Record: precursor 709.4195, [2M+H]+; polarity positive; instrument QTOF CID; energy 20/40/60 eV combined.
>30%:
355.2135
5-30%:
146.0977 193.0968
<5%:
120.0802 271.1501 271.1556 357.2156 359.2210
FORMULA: C20H26N4O2
SMILES: Cc1c(C(=O)N2CCCC(c3ccncc3)C2)cnn1C1CCOCC1
